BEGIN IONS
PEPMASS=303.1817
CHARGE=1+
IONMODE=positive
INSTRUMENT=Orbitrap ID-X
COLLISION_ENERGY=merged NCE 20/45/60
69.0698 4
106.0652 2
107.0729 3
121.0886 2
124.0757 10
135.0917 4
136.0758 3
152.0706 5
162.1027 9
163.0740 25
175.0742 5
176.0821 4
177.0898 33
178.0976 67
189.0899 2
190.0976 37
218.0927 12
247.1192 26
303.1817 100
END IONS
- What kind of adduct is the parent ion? [M+H]+
- Exact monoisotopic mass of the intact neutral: 302.1743
- What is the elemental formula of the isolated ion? C16H23N4O2+
- List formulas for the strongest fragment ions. 247.1192 C12H15N4O2+; 218.0927 C11H12N3O2+; 190.0976 C10H12N3O+; 178.0976 C9H12N3O+; 163.0740 C8H9N3O+
- Deduce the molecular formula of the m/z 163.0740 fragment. C8H9N3O+
- What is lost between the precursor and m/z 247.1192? C4H8
- Which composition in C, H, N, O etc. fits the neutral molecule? C16H22N4O2
- Rings/DBs: 8
- What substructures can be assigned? amide; pyridine; pyrazole
- Annotated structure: Cc1cc(C)c2c(OCC(=O)N3CCC3(C)C)nn(C)c2n1
